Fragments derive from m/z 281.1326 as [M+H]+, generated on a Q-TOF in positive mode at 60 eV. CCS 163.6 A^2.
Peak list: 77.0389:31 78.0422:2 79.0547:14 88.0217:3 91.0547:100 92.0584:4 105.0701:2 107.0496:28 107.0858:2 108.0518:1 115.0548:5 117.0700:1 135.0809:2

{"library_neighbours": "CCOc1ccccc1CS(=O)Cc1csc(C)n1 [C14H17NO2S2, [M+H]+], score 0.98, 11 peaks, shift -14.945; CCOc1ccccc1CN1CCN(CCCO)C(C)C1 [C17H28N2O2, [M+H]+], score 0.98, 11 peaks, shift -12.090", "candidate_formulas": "C22H16 (+0.4 ppm), C14H17F5 (+1.0 ppm), C11H21FN2O3S (-1.3 ppm), C14H20N2O2S (+2.8 ppm), C11H18F2N2O4 (+6.6 ppm); 23 CHNOPSFCl formulas within 10 ppm", "formula": "C14H20N2O2S", "fragments": "115.0548 C9H7+, 107.0496 C7H7O+, 91.0547 C7H7+, 79.0547 C6H7+, 77.0389 C6H5+", "smiles": "c1cccc(CN(C)C(=O)C2CSCN2)c1OCC"}
